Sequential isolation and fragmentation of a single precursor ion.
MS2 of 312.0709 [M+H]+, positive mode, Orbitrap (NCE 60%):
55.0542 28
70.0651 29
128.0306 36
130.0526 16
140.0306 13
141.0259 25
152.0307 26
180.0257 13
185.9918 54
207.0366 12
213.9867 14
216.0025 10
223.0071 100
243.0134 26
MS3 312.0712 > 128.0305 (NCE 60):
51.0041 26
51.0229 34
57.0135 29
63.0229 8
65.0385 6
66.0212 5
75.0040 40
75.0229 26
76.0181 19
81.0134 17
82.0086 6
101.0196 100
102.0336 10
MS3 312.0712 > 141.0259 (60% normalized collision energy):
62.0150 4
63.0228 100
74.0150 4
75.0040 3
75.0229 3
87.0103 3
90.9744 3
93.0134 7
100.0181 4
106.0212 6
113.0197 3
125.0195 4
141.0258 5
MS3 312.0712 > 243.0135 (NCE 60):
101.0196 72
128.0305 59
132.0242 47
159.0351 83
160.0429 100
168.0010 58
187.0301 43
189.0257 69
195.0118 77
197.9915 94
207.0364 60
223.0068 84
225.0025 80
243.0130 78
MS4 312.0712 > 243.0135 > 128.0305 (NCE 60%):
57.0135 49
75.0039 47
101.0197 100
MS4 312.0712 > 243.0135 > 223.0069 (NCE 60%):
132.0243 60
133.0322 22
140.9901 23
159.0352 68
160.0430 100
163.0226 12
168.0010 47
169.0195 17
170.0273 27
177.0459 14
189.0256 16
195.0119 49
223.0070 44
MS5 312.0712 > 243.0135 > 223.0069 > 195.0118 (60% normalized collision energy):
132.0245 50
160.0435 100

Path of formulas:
C14H13ClF2N3O+ -(C4H7N)-> C10H6ClF2N2O+ -(FH)-> C10H5ClFN2O+ -(CO)-> C9H5ClFN2+
Molecular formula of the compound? C14H12ClF2N3O. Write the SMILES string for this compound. O=c1c(Cl)c(N2CCCC2)cnn1-c1ccc(F)cc1F.
